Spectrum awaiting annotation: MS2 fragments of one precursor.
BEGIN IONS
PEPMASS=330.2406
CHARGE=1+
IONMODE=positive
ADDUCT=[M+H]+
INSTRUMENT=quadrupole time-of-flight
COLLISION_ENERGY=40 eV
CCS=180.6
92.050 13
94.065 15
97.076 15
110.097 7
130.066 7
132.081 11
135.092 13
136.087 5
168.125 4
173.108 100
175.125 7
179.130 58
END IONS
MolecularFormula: C17H27N7. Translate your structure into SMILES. CC(C)n1nnnc1CN(C)CC1CCN(C)C1c1cccnc1.
